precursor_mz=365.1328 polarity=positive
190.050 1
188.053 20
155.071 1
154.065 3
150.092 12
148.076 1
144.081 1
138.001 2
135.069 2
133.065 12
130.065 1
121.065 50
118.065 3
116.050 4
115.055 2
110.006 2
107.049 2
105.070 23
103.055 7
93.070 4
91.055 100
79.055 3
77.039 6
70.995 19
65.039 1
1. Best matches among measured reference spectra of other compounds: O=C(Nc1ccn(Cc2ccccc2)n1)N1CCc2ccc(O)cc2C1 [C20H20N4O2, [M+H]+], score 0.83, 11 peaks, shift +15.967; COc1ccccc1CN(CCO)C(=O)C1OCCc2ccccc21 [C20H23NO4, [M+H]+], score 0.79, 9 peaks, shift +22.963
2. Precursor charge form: [M+H]+
3. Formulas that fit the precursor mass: C21H20N2O2S (+2.7 ppm), C15H22ClF5O2 (+7.3 ppm), C10H26ClFN6OS2 (-7.4 ppm); 111 CHNOPSFCl formulas within 10 ppm
4. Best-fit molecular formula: C21H20N2O2S
5. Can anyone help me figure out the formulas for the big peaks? 188.053 C11H10NS+, 150.092 C9H12NO+, 121.065 C8H9O+, 105.070 C8H9+, 91.055 C7H7+
6. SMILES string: O=C(Cc1csc(Cc2ccccc2)n1)N1CCc2ccc(O)cc2C1
7. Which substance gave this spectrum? 2-(2-benzyl-1,3-thiazol-4-yl)-1-(7-hydroxy-1,2,3,4-tetrahydroisoquinolin-2-yl)ethan-1-one
8. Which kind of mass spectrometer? Bruker timsTOF Pro 2
9. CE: 60 eV
10. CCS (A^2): 193.2
